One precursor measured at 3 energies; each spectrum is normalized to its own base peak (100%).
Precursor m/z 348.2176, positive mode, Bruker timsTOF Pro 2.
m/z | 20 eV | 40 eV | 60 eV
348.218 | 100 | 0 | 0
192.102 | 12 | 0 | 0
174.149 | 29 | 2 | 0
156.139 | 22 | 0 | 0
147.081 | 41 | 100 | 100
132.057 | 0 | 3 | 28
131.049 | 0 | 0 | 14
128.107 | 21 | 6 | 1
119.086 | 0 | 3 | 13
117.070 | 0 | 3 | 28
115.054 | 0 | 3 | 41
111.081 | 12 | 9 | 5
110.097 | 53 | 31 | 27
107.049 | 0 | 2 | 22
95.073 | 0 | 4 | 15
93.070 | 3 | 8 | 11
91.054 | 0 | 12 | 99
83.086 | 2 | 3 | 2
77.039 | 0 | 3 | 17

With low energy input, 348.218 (C20H30NO4+) is the prominent product ion; with high energy input, 147.081 (C10H11O+) is.
adduct: [M+H]+
fragments: 192.102 C11H14NO2+, 174.149 C9H20NO2+, 156.139 C9H18NO+, 147.081 C10H11O+, 132.057 C9H8O+, 131.049 C9H7O+, 128.107 C7H14NO+, 119.086 C9H11+
formula: C20H29NO4
smiles: CCOC1CC(CO)(NC(=O)C2CCc3ccc(OC)cc32)C1(C)C
name: N-[3-ethoxy-1-(hydroxymethyl)-2,2-dimethylcyclobutyl]-6-methoxy-2,3-dihydro-1H-indene-1-carboxamide
